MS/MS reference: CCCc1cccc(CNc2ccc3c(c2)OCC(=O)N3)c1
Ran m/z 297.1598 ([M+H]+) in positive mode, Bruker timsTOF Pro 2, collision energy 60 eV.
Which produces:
77.039 31
78.047 17
79.055 32
80.050 3
91.055 60
93.071 3
94.053 2
103.055 37
104.062 30
105.070 100
115.055 4
117.070 13
131.086 2
133.102 20
135.056 8
